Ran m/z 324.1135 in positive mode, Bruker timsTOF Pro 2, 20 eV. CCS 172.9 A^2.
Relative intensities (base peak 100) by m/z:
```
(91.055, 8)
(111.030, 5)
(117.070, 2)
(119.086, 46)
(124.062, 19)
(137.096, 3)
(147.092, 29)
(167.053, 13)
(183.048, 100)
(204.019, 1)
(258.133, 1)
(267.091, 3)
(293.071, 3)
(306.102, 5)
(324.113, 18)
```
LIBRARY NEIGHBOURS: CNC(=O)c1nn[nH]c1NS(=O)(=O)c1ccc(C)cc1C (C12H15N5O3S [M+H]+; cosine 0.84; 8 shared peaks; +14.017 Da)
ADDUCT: [M+H]+
CANDIDATE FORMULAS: C13H17N5O3S (+3.1 ppm), C11H19F2N5S2 (+3.8 ppm), C7H20Cl2FN7O2 (+7.0 ppm), C10H13N9O4 (-8.7 ppm), C9H21Cl2F2N5O (-9.0 ppm); 54 CHNOPSFCl formulas within 10 ppm
FORMULA: C13H17N5O3S
FRAGMENTS: 306.102 C13H16N5O2S+; 183.048 C9H11O2S+; 167.053 C9H11OS+; 124.062 C4H6N5+; 119.086 C9H11+; 111.030 C3H3N4O+; 91.055 C7H7+
DIAGNOSTIC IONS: 91.055 = benzyl/tropylium
SMILES: c1cc(S(=O)(=O)Nc2[nH]nnc2C(=O)NC)ccc1CCC
